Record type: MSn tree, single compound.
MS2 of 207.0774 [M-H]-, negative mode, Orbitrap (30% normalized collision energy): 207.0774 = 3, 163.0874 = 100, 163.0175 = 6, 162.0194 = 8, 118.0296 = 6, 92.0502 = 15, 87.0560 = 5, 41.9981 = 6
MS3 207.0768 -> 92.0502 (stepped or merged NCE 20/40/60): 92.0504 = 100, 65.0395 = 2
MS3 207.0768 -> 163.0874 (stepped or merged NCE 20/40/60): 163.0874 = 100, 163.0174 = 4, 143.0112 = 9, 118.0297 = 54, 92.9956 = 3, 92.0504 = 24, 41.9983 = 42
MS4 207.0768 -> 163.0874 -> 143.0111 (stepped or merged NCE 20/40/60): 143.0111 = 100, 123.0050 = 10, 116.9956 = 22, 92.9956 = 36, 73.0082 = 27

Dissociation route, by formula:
C10H11N2O3- -(C4H5NO3)-> C6H6N-
C10H11N2O3- -(CO2)-> C9H11N2O-
{"formula": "C10H12N2O3", "name": "3-[(dimethylcarbamoyl)amino]benzoic acid", "smiles": "CN(C)C(=O)Nc1cccc(C(=O)O)c1"}
